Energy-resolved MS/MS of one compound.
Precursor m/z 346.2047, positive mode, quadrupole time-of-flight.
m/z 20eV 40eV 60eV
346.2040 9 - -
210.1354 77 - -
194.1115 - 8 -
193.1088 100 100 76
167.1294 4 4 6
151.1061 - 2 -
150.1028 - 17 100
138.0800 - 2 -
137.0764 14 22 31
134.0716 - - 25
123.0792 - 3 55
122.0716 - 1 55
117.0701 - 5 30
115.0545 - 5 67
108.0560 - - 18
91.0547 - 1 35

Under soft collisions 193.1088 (C9H13N4O+) leads; under hard collisions 150.1028 (C8H12N3+) leads.
- Which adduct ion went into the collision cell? [M+H]+
- Composition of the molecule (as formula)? C18H24FN5O
- Known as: N-[1-(3-fluoro-4-methylphenyl)ethyl]-4-(4-methyl-4H-1,2,4-triazol-3-yl)piperidine-1-carboxamide
- Inferred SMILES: Cc1ccc(C(C)NC(=O)N2CCC(c3nncn3C)CC2)cc1F
